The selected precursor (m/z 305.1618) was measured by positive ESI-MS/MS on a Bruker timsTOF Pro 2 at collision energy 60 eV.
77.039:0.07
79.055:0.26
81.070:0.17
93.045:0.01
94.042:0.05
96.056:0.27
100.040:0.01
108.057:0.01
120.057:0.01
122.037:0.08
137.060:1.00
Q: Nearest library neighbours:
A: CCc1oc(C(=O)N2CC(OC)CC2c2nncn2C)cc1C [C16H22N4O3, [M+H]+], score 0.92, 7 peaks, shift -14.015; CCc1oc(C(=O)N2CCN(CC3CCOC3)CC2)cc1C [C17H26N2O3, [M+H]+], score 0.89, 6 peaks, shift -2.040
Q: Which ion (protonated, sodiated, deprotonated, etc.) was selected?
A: [M+H]+
Q: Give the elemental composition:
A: C15H20N4O3
Q: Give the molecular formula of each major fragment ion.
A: 137.060 C8H9O2+; 96.056 C4H6N3+; 79.055 C6H7+
Q: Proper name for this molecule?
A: 5-[(2S,4R)-1-(5-ethyl-4-methylfuran-2-carbonyl)-4-methoxypyrrolidin-2-yl]-1H-1,2,4-triazole
Q: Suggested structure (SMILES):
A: CCc1oc(C(=O)N2CC(OC)CC2c2ncn[nH]2)cc1C
